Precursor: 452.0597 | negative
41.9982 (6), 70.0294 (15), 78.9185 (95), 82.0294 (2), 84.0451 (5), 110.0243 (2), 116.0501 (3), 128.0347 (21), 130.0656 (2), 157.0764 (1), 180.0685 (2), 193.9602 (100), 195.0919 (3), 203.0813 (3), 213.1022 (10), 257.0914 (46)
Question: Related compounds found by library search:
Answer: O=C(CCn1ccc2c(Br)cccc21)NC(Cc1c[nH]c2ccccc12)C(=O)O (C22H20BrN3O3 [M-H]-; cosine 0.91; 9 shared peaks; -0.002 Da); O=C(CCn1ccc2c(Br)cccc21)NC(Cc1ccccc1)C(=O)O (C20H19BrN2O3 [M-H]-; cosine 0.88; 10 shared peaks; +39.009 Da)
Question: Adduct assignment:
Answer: [M-H]-
Question: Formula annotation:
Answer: C22H20BrN3O3
Question: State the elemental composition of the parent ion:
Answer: C22H19BrN3O3-
Question: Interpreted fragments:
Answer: 257.0914 C14H13N2O3-; 193.9602 C8H5BrN-; 128.0347 C5H6NO3-; 78.9185 Br-; 70.0294 C3H4NO-
Question: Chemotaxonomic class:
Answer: Carboxylic acids and derivatives
Question: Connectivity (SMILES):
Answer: O=C(CCn1ccc2ccc(Br)cc21)NC(Cc1c[nH]c2ccccc12)C(=O)O
Question: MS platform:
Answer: Orbitrap ID-X, MSn scans merged into one pseudo-MS2
Question: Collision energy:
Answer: stepped or merged NCE 20/30/40/60
